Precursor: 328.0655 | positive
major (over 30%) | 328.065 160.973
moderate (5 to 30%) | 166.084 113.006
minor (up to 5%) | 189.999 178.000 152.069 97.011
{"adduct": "[M+H]+", "formula": "C12H16F3NO2S2", "rdbe": "4", "smiles": "Cc1csc(S(=O)(=O)N2CC(C(F)(F)F)CCC2C)c1", "instrument": "Bruker timsTOF Pro 2", "collision_energy": "20 eV", "ccs": "159.4"}
